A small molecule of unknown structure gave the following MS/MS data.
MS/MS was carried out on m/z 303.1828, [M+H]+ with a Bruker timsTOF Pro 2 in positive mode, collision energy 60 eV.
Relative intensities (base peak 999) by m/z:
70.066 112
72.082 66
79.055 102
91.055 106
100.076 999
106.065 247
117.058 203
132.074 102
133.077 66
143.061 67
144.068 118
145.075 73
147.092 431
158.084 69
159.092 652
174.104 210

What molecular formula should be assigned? C16H22N4O2. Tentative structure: Cc1ccc2c(c1)nc(CNC(=O)CN1CCOCC1)n2C.
